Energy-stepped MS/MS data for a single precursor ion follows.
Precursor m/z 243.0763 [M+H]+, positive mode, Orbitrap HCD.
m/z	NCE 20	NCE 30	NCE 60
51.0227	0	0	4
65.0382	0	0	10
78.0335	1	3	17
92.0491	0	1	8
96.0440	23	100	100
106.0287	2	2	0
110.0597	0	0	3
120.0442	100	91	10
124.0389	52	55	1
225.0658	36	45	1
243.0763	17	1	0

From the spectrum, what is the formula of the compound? C13H10N2O3. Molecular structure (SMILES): O=C(O)c1ccc(NC(=O)c2ccccn2)cc1. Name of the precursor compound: 4-(pyridine-2-amido)benzoic acid.
